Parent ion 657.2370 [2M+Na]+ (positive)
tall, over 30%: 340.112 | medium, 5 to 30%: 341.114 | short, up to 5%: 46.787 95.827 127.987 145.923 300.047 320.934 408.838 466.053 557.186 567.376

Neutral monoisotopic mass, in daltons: 317.1239. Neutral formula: C15H18F3NO3. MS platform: Bruker timsTOF Pro 2. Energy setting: 60 eV. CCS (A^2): 238.4.
